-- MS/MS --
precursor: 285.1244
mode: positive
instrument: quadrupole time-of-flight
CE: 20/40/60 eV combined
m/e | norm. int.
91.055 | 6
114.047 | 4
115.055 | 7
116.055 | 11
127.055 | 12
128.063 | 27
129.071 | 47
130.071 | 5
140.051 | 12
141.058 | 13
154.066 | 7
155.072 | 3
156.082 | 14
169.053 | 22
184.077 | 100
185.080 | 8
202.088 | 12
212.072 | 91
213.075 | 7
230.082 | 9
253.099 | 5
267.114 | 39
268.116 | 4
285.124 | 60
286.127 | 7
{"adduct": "[M+H-CH3OH]+", "neutral_losses": "H2O (water) to 267.114", "formula": "C17H20N2O4", "groups": "amide; methoxy; benzene ring; pyridine", "smiles": "C(CNC(=O)c1ccc(Oc2cccc(C)c2)cn1)(OC)OC"}
